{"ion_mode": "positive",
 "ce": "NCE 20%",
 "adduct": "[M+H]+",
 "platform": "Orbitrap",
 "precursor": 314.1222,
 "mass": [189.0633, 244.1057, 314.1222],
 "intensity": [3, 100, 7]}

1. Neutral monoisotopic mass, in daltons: 313.1150
2. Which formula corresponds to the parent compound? C13H14F3N5O
3. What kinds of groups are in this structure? tertiary amine, pyridine, piperazine, trifluoromethyl
4. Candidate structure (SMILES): FC(F)(F)c1ccc(N2CCN(Cc3nnco3)CC2)nc1
